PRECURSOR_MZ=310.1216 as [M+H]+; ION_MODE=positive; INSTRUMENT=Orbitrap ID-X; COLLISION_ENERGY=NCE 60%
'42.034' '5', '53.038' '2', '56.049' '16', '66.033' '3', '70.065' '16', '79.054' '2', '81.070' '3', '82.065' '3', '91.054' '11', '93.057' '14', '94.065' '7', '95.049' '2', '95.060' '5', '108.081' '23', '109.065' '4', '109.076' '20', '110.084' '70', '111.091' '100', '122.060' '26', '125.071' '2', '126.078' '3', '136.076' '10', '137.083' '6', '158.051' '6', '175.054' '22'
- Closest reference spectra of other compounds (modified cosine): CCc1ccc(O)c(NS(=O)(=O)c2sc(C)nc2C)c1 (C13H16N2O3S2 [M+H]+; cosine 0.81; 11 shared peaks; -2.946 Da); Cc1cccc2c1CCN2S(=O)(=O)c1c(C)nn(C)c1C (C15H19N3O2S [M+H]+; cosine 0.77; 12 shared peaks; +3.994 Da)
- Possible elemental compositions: C14H19N3O3S (-1.3 ppm), C14H16F5NO (-2.9 ppm), C14H22ClF2NS (+4.4 ppm); 19 CHNOPSFCl formulas within 5 ppm
- What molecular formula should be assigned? C14H19N3O3S
- Proposed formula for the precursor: C14H20N3O3S+
- Note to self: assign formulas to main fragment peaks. 122.060 C7H8NO+; 111.091 C6H11N2+; 110.084 C6H10N2+
- List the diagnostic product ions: 91.054 = benzyl/tropylium
- Structure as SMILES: CCc1ccc(O)c(NS(=O)(=O)c2c(C)nn(C)c2C)c1
